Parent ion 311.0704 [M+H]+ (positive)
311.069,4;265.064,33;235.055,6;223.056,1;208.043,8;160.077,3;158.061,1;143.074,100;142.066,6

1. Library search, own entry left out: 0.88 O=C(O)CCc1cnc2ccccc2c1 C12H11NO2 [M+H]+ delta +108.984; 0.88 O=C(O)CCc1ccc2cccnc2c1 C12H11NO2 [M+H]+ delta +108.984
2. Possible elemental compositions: C8H17F2O8P (+0.7 ppm), C10H16Cl2F4N2 (+1.5 ppm), C13H14N2O5S (+2.5 ppm), C13H15ClN4OS (-7.7 ppm), C19H9F3O (+8.3 ppm); 77 CHNOPSFCl formulas within 10 ppm
3. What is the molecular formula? C13H14N2O5S
4. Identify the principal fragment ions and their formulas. 265.064 C12H13N2O3S+, 235.055 C11H11N2O2S+, 208.043 C10H10NO2S+, 143.074 C10H9N+, 142.066 C10H8N+
5. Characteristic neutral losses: CH2O2 (formic acid (or H2O + CO)) to 265.064
6. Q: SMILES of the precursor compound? Cc1ccc(S(=O)(=O)NCC(O)C(=O)O)c2cccnc12
7. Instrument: Bruker timsTOF Pro 2
8. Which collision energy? 40 eV
9. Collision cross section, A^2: 165.7
